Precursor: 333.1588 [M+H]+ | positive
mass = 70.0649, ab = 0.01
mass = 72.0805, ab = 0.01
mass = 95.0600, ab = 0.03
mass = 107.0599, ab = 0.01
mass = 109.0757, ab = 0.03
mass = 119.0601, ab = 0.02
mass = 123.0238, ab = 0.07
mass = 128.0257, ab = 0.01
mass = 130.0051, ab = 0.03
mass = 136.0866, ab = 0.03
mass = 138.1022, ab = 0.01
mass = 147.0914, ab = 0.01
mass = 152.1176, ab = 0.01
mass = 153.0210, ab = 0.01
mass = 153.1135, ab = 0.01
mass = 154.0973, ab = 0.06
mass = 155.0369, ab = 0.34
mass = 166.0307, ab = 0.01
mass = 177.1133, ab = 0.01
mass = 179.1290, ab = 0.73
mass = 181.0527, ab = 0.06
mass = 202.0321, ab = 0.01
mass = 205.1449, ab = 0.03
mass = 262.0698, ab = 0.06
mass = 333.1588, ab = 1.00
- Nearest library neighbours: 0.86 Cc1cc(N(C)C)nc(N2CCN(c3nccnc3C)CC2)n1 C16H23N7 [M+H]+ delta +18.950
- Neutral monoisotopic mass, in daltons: 332.1516
- Possible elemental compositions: C16H21ClN6 (-0.3 ppm), C14H17FN8O (+1.8 ppm), C21H20N2O2 (-2.9 ppm); 25 CHNOPSFCl formulas within 5 ppm
- What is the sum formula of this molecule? C16H21ClN6
- Precursor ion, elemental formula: C16H22ClN6+
- Output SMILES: Cc1cc(N(C)C)nc(N2CCN(c3ccc(Cl)cn3)CC2)n1
- Instrument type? Orbitrap ID-X
- Collision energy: stepped or merged NCE 20/45/60
